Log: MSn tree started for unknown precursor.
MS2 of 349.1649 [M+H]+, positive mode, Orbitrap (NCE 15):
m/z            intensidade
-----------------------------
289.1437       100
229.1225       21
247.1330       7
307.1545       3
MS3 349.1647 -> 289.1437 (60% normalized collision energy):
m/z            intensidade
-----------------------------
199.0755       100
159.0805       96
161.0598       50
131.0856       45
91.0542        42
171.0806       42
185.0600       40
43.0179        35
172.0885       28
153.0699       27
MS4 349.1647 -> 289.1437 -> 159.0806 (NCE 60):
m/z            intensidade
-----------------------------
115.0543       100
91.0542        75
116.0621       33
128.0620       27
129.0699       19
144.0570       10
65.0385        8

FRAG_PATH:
C19H25O6+ -(C2H4O2)-> C17H21O4+ -(C6H10O3)-> C11H11O+
formula: C19H24O6
class: Lipids and lipid-like molecules > Prenol lipids > Sesquiterpenoids
smiles: c12occ(C)c1C(OC(C)=O)C1(C)C(C)CCC(OC(C)=O)C1C2=O
